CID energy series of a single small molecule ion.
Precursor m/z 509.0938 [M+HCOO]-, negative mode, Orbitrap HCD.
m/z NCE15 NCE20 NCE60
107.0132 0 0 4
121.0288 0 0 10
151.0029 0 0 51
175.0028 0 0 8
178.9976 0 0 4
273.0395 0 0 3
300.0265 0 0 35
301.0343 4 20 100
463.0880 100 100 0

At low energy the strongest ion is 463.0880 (C21H19O12-), but at high energy 301.0343 (C15H9O7-) outgrows it.
Q: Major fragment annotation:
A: 463.0880 C21H19O12-, 301.0343 C15H9O7-, 300.0265 C15H8O7-, 151.0029 C7H3O4-
Q: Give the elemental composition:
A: C21H20O12
Q: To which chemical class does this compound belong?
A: Phenylpropanoids and polyketides / Flavonoids
Q: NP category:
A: Shikimates and Phenylpropanoids / Flavonoids
Q: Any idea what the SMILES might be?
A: O=c1c(O)c(-c2ccc(O)c(O)c2)oc2cc(OC3OC(CO)C(O)C(O)C3O)cc(O)c12
Q: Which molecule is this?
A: Quercimeritrin
Q: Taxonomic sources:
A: Salix purpurea, Salix pentandroides, Salix caprea, Punica granatum and 37 more
